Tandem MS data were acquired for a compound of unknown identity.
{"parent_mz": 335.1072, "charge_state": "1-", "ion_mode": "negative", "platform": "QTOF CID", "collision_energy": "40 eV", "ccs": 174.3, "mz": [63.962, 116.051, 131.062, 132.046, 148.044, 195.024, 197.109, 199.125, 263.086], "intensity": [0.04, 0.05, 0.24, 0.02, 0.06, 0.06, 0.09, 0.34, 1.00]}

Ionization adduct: [M-H]-
MolecularFormula: C16H20N2O4S
Proposed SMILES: N#CCc1cccc(S(=O)(=O)N(CCC(=O)O)C2CCCC2)c1
